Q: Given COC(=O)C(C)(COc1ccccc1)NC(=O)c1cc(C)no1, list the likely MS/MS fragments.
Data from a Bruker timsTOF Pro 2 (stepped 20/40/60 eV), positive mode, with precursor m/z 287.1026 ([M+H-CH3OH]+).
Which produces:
Major, above 30% of base peak	161.0599 [C10H9O2+] 115.0546 [C9H7+] 133.0650 [C9H9O+] 105.0701 [C8H9+] 91.0545 [C7H7+] 269.0922 [C15H13N2O3+]
Moderate, 5-30%	287.1014 [C15H15N2O4+] 117.0700 [C9H9+] 110.0234 [C5H4NO2+] 82.0292 [C4H4NO+] 77.0392 [C6H5+] 127.0500 [C5H7N2O2+]
Collision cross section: 162.0
